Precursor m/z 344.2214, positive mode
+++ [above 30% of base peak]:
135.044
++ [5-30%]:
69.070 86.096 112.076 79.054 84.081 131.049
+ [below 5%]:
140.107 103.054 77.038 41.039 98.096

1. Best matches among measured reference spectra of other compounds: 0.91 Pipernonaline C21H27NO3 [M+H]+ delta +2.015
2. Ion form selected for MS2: [M+H]+
3. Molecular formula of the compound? C21H29NO3
4. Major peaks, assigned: 140.107 C8H14NO+; 135.044 C8H7O2+; 131.049 C9H7O+; 112.076 C6H10NO+; 86.096 C5H12N+; 84.081 C5H10N+; 79.054 C6H7+; 69.070 C5H9+
5. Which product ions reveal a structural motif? 84.081 = tetrahydropyridinium (piperidine type), 77.038 = phenyl
6. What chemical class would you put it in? Benzodioxoles
7. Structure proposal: O=C(CCCCCCC=Cc1ccc2c(c1)OCO2)N1CCCCC1
8. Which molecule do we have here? Piperoleine B
9. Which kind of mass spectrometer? Orbitrap ID-X
10. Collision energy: NCE 60%
